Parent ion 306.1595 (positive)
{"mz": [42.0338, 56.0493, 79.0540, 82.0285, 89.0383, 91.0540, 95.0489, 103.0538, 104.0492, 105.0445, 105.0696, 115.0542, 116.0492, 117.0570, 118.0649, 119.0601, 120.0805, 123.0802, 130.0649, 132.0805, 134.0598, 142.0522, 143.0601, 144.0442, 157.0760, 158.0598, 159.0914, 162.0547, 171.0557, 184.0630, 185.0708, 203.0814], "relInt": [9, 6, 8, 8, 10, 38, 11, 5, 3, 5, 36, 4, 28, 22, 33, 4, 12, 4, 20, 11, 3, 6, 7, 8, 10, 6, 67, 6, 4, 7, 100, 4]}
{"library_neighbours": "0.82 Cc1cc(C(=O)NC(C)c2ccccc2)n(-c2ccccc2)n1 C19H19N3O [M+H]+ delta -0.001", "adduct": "[M+H]+", "formula": "C19H19N3O", "fragments": "185.0708 C11H9N2O+; 159.0914 C10H11N2+; 91.0540 C7H7+", "smiles": "Cc1ccc(C)c(NC(=O)c2cc(C)nn2-c2ccccc2)c1", "instrument": "Orbitrap ID-X", "collision_energy": "NCE 60%"}
